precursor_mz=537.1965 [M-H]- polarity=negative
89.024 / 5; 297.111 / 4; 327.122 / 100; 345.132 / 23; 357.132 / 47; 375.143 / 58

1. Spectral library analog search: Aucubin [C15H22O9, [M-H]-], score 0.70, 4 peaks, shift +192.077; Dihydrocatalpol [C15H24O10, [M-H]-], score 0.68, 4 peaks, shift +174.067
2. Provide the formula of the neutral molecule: C26H34O12
3. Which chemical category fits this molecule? Lignan glycosides
4. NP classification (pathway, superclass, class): Shikimates and Phenylpropanoids > Lignans
5. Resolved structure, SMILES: COc1cc(C(O)C2COC(c3ccc(OC4OC(CO)C(O)C(O)C4O)c(OC)c3)C2CO)ccc1O
6. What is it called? challenge-125
7. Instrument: Orbitrap ID-X
8. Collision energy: 20% (normalized)
